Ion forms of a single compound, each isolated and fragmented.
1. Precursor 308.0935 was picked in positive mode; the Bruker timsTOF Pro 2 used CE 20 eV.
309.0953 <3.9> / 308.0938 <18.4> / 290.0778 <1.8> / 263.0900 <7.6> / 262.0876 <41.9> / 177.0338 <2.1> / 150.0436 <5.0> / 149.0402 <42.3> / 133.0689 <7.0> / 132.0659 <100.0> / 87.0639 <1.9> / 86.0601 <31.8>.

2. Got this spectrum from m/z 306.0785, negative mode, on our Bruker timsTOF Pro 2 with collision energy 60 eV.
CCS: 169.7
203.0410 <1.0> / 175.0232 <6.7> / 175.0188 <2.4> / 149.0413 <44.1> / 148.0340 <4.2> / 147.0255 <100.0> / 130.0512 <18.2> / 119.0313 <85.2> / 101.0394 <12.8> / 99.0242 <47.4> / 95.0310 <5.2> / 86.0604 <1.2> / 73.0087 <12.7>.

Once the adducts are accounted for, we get 307.0862 from 308.0935 as [M+H]+, 307.0858 from 306.0785 as [M-H]-.
Q: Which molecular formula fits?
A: C15H14FNO5
Q: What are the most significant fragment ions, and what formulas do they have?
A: from the [M+H]+ precursor, 262.0876 C14H13FNO3+, 149.0402 C9H6FO+, 132.0659 C5H10NO3+, 86.0601 C4H8NO+
Q: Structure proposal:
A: o1cc(CC(=O)N2CCOCC2C(=O)O)c2ccc(F)cc12
